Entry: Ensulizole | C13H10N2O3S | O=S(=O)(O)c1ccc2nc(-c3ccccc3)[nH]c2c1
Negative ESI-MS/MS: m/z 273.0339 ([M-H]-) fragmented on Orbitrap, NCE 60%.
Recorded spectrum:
```text
	79.957 7
	193.076 100
```
